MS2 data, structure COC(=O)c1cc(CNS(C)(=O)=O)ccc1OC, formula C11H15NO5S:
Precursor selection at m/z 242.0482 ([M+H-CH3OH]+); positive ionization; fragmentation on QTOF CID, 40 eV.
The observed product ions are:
77.039: 0.18
79.055: 0.16
89.039: 0.24
90.047: 0.08
104.049: 0.21
105.034: 0.09
105.058: 0.21
106.066: 0.49
118.028: 0.08
119.036: 0.06
134.060: 1.00
162.058: 0.08
